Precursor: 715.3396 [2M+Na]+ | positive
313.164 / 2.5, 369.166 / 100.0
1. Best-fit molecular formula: C16H22N6O3
2. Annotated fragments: 369.166 C16H22N6NaO3+
3. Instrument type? Bruker timsTOF Pro 2
4. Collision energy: stepped 20/40/60 eV
5. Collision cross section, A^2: 256.2
